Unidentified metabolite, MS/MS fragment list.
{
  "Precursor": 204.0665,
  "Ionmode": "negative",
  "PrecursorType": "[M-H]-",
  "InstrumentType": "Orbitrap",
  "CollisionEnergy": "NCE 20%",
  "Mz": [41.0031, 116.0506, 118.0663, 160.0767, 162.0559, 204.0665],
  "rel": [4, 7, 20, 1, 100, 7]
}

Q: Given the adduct [M-H]-, what is the neutral mass? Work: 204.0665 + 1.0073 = 205.0738 Da.
The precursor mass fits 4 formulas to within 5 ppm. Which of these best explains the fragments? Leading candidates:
C9H13F2NS +0.5 ppm, 15%
C11H11NO3 -0.6 ppm, 100%
C6H12ClN5O +3.6 ppm, 79%
C5H12N5O2P +4.5 ppm, 99%
Note: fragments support C11H11NO3 best. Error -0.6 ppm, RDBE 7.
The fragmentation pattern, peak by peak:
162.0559 C9H8NO2-, loss of ketene (C2H2O)
118.0663 C8H8N-, loss of C3H2O3
116.0506 C8H6N-, loss of C3H4O3
41.0031 C2HO-, loss of C9H9NO2
Substructures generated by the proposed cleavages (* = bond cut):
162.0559 *N1c2ccccc2CC1C(=O)O
118.0663 *C1Cc2ccccc2N1*
116.0506 *C1Cc2ccccc2N1*
Our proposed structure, CC(=O)N1c2ccccc2CC1C(=O)O, matches the formula C11H11NO3.
